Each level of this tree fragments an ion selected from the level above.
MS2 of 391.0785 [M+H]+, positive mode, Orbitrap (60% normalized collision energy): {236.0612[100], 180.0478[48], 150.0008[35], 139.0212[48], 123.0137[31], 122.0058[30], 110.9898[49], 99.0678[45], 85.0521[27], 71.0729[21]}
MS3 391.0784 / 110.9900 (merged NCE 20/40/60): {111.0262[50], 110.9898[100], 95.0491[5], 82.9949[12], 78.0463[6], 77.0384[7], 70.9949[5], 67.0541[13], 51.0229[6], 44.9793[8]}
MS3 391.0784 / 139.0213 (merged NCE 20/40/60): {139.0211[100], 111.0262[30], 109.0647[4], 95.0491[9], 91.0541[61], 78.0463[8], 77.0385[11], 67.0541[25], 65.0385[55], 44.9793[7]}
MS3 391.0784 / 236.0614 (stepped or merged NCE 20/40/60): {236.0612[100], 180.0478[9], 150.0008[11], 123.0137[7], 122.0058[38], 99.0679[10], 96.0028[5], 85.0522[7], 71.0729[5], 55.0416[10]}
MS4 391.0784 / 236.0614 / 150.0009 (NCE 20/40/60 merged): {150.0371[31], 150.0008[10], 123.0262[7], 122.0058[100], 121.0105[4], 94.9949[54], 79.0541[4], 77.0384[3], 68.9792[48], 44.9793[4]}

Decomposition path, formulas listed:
C18H19N2O4S2+, minus C13H16N2O3S gives C5H3OS+
C18H19N2O4S2+, minus C11H12N2O3S gives C7H7OS+
C18H19N2O4S2+, minus C7H7O2S gives C11H12N2O2S+, minus C4H8NO gives C7H4NOS+
Question: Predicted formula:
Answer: C18H18N2O4S2
Question: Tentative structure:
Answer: c1cc(C)ccc1S(=O)(=O)c1nc(-c2cccs2)oc1N1CCOCC1
